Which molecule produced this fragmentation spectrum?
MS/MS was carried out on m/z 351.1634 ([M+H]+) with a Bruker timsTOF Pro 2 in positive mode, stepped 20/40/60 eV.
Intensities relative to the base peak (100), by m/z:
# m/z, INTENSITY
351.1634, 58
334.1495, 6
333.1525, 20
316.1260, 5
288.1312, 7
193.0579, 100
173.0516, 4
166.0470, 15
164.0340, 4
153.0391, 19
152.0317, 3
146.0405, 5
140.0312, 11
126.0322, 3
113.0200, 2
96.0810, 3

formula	C17H20F2N4O2
smiles	NC(=O)CC1(O)CCCN(Cc2ccn(-c3ccc(F)cc3F)n2)C1
